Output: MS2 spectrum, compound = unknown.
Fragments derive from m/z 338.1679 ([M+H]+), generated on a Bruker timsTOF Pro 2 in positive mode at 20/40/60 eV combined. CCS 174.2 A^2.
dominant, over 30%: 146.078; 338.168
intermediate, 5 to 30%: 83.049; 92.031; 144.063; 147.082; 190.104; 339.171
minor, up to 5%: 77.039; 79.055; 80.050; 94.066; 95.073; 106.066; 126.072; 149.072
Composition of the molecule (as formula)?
C17H21F2N3O2
Inferred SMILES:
COc1cccc(-c2noc(CC3CCN(CC(F)F)CC3)n2)c1
